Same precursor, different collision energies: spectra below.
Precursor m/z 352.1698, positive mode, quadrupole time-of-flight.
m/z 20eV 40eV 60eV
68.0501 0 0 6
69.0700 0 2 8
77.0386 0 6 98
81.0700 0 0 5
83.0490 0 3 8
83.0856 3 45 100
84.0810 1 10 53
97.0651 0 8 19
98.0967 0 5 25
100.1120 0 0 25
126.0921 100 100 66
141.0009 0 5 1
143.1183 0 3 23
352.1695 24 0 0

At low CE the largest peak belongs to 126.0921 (C7H12NO+); by high CE, 83.0856 (C6H11+) is largest.
1. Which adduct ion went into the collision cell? [M+H]+
2. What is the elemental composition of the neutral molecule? C17H25N3O3S
3. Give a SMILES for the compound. CC1CCN(C(=O)N2CCN(S(=O)(=O)c3ccccc3)CC2)CC1
